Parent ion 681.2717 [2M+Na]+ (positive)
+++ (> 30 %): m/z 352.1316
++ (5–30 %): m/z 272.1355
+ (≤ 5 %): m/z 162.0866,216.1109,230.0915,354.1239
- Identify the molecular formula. C14H23N3O4S
- Product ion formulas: 216.1109 C10H15N3NaO+
- What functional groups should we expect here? amide, sulfone, piperidine
- In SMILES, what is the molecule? CC(C)c1nc(C2CCCN(C(=O)C(C)S(C)(=O)=O)C2)no1
- Which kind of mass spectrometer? Bruker timsTOF Pro 2
- Collision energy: 60 eV
- CCS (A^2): 254.9
